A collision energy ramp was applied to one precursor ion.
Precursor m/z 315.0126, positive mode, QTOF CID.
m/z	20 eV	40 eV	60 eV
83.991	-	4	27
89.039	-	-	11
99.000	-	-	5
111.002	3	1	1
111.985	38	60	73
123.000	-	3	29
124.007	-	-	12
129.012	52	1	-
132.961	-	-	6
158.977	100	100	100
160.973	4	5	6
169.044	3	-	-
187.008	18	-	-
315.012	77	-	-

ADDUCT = [M+H]+
FRAGMENTS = 187.008 C9H9Cl2+, 158.977 C7H5Cl2+, 129.012 C4H5N2OS+, 124.007 C7H5Cl+, 123.000 C7H4Cl+, 111.985 C4H2NOS+, 83.991 C3H2NS+
FORMULA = C13H12Cl2N2OS
SMILES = CC(CNC(=O)c1cscn1)c1c(Cl)cccc1Cl
